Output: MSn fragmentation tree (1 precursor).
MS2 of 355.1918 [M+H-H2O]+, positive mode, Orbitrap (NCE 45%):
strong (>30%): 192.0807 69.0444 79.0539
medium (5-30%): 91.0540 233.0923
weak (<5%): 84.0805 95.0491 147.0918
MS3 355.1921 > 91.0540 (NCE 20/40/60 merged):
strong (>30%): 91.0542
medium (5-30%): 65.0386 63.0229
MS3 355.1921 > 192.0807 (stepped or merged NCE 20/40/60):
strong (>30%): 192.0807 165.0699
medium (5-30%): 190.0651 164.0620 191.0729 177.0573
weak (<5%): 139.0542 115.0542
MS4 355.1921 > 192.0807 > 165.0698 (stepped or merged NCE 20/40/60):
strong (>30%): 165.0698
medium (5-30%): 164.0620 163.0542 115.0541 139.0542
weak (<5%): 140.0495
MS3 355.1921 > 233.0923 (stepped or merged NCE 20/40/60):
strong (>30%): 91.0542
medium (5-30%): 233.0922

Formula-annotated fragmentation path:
C23H23N4+ -(C16H16N4)-> C7H7+
C23H23N4+ -(C9H13N3)-> C14H10N+ -(CHN)-> C13H9+
FORMULA: C23H24N4O
SMILES: N#Cc1ccccc1-c1ccc(CNC2CC(Cn3cccn3)CC2O)cc1
